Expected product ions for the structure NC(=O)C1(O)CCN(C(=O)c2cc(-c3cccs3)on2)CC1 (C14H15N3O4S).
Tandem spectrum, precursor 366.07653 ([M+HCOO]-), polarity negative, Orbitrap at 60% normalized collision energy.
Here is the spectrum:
44.99773 100
65.99800 89
150.00128 70
82.99558 8
107.99087 4
41.99807 3
